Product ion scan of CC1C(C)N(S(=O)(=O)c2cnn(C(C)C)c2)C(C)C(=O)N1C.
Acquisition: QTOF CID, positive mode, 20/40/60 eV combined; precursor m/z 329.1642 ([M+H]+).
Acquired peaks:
**large (> 30 %)** 130.992 [C3H3N2O2S+]	139.124 [C8H15N2+]	155.119 [C8H15N2O+]	173.039	329.165 [C14H25N4O3S+]
**medium (5–30 %)** 86.097 [C5H12N+]	127.124 [C7H15N2+]	301.170 [C13H25N4O2S+]
